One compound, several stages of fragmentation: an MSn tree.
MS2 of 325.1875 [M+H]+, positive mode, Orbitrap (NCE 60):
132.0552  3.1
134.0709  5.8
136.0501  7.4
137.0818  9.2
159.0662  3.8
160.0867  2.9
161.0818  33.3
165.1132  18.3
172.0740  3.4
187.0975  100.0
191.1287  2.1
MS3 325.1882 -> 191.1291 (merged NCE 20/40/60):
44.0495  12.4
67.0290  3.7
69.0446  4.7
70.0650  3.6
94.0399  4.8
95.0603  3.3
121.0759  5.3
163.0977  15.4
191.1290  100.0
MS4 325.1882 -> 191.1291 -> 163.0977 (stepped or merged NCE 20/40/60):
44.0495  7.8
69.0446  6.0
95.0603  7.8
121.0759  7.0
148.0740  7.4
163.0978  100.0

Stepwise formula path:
C16H21N8+ -(C6H6N4)-> C10H15N4+ -(C2H4)-> C8H11N4+
- Formula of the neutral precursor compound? C16H20N8
- Annotation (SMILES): CCNc1nccc(N2CCN(c3nccn4nccc34)CC2)n1
- Structure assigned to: N-ethyl-4-(4-{pyrazolo[1,5-a]pyrazin-4-yl}piperazin-1-yl)pyrimidin-2-amine
